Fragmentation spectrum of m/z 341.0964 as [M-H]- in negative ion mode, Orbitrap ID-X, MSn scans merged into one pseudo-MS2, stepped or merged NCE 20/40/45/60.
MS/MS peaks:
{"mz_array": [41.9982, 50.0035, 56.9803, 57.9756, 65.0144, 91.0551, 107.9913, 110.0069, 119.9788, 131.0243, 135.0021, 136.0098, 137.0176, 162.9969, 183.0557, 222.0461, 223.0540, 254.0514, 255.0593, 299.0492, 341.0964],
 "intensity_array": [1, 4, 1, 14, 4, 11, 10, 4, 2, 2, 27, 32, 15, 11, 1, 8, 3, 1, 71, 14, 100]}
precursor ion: C18H17N2O3S-
fragments: 255.0593 C14H11N2OS-, 136.0098 C6H4N2S-, 135.0021 C6H3N2S-
formula: C18H18N2O3S
rdbe: 11
smiles: Cc1c(C(=O)OC(C)C)sc(NC(=O)Cc2ccccc2)c1C#N
